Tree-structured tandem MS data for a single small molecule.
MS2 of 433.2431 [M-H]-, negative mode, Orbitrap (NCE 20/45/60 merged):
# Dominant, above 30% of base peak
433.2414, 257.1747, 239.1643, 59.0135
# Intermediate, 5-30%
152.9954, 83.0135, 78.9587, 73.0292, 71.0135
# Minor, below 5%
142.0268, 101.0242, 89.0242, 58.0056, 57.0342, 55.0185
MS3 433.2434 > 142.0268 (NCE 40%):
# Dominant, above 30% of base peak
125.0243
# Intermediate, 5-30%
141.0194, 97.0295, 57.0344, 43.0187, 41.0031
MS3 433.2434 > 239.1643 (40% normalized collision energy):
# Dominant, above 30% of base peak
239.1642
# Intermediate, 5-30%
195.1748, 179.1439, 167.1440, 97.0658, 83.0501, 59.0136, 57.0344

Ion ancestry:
C21H37O9- -(C15H31O5)-> C6H6O4-
C21H37O9- -(C7H14O6)-> C14H23O3-
FORMULA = C21H38O9
CLASS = Fatty Acyls / Fatty acyl glycosides
SMILES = C(C)(=O)CCCCCC(CCCCCC(=O)O)OC1OC(COC)C(O)C(O)C1O
